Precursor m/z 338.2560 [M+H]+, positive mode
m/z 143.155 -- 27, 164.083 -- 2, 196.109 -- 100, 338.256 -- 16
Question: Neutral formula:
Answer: C17H31N5O2
Question: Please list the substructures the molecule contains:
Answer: methoxy, tertiary amine, urea, piperazine, pyrazole
Question: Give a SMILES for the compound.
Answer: COCCn1nc(C)c(NC(=O)N2CCN(C)CC2C(C)C)c1C
Question: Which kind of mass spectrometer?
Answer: Bruker timsTOF Pro 2
Question: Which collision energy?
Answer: 20 eV
Question: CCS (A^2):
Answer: 188.4
